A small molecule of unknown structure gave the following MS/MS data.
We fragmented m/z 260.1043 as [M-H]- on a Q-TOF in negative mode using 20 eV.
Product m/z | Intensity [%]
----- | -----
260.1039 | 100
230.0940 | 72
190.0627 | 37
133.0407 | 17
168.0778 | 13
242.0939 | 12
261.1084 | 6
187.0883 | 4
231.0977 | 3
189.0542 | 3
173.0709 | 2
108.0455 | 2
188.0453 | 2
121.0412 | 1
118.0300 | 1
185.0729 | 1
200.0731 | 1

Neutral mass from [M-H]-: 260.1043 + 1.0073 = 261.1116 Da.
Against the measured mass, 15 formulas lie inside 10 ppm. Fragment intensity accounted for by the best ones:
C13H15N3O3 +0.9 ppm, 94%
C8H18F3N3OS -2.6 ppm, 78%
C9H19F3NO2P +3.9 ppm, 89%
C8H16ClN7O +4.2 ppm, 81%
C7H16N7O2P +4.9 ppm, 93%
The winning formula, C13H15N3O3, shows a +0.9 ppm deviation and RDBE 8.
Major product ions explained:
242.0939 C13H12N3O2-, loss of water (H2O)
230.0940 C12H12N3O2-, loss of formaldehyde (CH2O)
190.0627 C9H8N3O2-, loss of C4H6O
168.0778 C7H10N3O2-, loss of C6H4O
133.0407 C7H5N2O-, loss of C6H9NO2
Identity: 3-(5-{[(oxolan-3-yl)amino]methyl}-1,2,4-oxadiazol-3-yl)phenol, C13H15N3O3, structure Oc1cccc(-c2noc(CNC3CCOC3)n2)c1.
